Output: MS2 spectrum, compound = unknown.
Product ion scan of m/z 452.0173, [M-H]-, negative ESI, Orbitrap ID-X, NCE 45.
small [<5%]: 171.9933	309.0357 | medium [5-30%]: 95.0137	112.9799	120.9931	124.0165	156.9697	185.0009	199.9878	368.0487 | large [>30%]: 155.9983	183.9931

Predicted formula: C20H14ClF2NO5S
What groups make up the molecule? ester, phenol, methoxy, aniline nitrogen, sulfonamide, benzene ring, aryl fluoride
Tentative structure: COC(=O)c1cc(Cl)c(O)c(S(=O)(=O)Nc2cc(-c3ccccc3)c(F)cc2F)c1
